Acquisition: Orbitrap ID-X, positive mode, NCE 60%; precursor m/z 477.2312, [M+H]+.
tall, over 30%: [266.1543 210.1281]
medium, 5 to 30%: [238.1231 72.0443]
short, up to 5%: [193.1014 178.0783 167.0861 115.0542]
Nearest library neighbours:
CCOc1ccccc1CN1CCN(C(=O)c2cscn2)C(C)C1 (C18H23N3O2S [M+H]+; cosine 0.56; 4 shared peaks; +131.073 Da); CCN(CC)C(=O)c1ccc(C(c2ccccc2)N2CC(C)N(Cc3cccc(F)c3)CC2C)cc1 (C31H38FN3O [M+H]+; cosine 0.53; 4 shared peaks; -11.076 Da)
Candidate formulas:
C25H34FN2O4P (-0.2 ppm), C22H32F4N4OS (+1.3 ppm), C29H33ClN2O2 (+1.8 ppm), C23H33F4N2O2P (+4.9 ppm); 106 CHNOPSFCl formulas within 5 ppm
Which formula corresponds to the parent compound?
C29H33ClN2O2
Name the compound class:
Diphenylmethanes
Annotated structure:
CN(C)C(=O)C(CCN1CCC(O)(c2ccc(Cl)cc2)CC1)(c1ccccc1)c1ccccc1
What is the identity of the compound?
loperamide
